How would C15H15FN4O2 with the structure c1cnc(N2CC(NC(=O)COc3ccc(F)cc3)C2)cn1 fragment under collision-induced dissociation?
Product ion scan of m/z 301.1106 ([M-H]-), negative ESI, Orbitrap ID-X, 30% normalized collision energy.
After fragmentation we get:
Big peaks: 110.0405, 111.0245, 168.0457 | Mid-size peaks: 94.0404 [C4H4N3-], 136.0560 [C8H7FN-], 151.0192, 243.1042 [C13H12FN4-] | Small peaks: 95.0245 [C4H3N2O-], 118.0404 [C6H4N3-], 120.0560 [C6H6N3-]
